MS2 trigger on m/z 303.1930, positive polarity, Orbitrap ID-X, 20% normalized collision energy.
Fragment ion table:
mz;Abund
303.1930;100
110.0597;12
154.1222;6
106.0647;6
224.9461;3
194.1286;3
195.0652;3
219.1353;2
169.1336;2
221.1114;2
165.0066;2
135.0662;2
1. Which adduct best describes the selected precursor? [M+H]+
2. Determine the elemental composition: C15H22N6O
3. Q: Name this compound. N-{5-methyl-[1,2,4]triazolo[1,5-a]pyrimidin-7-yl}-1-(oxan-4-yl)pyrrolidin-3-amine
4. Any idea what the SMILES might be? c12ncnn1c(NC1CCN(C3CCOCC3)C1)cc(C)n2
